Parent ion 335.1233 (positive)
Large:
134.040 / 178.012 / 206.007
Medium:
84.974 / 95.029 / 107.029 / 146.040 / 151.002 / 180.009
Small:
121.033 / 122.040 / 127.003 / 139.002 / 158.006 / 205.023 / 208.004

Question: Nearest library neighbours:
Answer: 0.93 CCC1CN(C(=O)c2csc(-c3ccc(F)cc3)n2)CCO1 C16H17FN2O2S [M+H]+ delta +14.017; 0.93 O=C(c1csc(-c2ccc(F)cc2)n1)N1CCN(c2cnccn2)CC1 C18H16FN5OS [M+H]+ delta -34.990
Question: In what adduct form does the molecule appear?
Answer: [M+H]+
Question: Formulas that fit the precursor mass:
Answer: C16H18N2O6 (-1.4 ppm), C17H19FN2O2S (+2.7 ppm), C10H19F4N4O2P (-6.4 ppm), C14H23FN2O2S2 (-7.4 ppm), C8H18F3N6O3P (+9.0 ppm); 78 CHNOPSFCl formulas within 10 ppm
Question: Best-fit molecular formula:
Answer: C17H19FN2O2S
Question: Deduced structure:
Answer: c1(-c2nc(C(=O)N(CC)CC3CCOC3)cs2)ccc(F)cc1
Question: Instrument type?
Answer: Bruker timsTOF Pro 2
Question: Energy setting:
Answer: 60 eV
Question: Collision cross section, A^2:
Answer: 174.3
